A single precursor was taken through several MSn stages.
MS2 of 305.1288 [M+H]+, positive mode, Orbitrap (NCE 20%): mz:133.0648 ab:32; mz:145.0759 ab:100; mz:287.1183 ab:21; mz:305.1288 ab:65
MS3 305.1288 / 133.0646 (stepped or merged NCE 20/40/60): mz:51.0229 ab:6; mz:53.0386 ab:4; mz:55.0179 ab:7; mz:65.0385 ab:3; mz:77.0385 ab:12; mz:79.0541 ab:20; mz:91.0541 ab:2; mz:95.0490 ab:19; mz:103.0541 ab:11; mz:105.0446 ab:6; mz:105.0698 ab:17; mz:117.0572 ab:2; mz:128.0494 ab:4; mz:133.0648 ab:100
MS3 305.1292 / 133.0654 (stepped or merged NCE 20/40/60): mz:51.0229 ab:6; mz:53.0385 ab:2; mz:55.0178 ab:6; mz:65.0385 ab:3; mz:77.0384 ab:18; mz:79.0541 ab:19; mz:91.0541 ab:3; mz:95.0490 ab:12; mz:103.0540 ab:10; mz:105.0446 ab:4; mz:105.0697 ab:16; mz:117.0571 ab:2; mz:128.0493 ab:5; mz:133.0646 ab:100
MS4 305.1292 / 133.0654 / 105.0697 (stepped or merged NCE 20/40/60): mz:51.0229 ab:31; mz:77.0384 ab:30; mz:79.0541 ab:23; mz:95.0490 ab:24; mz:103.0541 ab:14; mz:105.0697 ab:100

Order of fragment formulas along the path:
C19H17N2O2+, minus C10H8N2O gives C9H9O+, minus CO gives C8H9+
Elemental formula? C19H16N2O2. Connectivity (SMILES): O=C(Cc1ccc2c(c1)CCO2)Nc1cccc2cccnc12.
